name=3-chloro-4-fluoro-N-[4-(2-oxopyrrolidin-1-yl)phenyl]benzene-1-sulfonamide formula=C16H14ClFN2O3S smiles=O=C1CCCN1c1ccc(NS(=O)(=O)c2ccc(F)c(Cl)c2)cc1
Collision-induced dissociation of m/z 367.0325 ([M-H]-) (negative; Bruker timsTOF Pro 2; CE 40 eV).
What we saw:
<mz>175.088 367.034 174.080 303.071 192.954 144.986 311.006 267.093 128.992 198.059 226.056</mz>
<intensity>100.0 92.7 17.4 15.3 12.7 7.4 5.2 4.2 4.0 3.3 2.0</intensity>
